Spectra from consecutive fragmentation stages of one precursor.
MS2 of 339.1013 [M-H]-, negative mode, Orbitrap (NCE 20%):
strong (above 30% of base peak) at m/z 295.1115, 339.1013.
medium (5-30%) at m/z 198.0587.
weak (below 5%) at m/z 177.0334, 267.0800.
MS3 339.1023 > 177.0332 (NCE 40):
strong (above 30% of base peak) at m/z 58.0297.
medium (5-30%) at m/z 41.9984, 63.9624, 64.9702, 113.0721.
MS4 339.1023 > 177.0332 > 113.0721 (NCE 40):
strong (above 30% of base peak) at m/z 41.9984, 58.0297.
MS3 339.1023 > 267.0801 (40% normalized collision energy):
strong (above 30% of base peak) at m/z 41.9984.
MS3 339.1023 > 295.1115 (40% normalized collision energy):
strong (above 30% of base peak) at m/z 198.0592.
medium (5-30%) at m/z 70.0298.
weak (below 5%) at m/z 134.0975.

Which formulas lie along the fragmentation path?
C15H19N2O5S- -(C10H10O2)-> C5H9N2O3S- -(O2S)-> C5H9N2O-
C15H19N2O5S- -(C3H4O2)-> C12H15N2O3S-
C15H19N2O5S- -(CO2)-> C14H19N2O3S-
Write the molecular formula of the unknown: C15H20N2O5S. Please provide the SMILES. CC(C)c1ccc(C(=O)O)cc1S(=O)(=O)N1CCNC(=O)CC1.
